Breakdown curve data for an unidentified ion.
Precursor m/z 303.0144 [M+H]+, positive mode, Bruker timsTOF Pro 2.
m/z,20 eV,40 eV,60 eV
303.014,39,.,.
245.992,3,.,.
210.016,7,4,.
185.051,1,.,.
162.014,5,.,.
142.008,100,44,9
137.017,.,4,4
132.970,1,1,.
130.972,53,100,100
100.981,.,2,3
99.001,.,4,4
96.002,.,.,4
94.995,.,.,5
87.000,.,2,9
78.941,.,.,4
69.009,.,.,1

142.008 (C4H4N3OS+) rules the low-energy spectrum, and 130.972 (C5H4ClS+) rules the high-energy one.
Which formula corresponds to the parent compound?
C10H11ClN4OS2
Output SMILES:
Cc1nnc(NC(=O)N(C)Cc2ccc(Cl)s2)s1
